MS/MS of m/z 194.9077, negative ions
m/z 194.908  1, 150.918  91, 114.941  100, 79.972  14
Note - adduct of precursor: [M-H]-. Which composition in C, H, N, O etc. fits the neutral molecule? C5H2Cl2O2S. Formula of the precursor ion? C5HCl2O2S-. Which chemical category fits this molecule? Organoheterocyclic compounds > Thiophenes > Thiophene carboxylic acids and derivatives. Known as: 4,5-dichlorothiophene-2-carboxylic acid. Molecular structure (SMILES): O=C(O)c1cc(Cl)c(Cl)s1. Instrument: Orbitrap ID-X, MSn scans merged into one pseudo-MS2. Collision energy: NCE 15/20/40/60 merged.
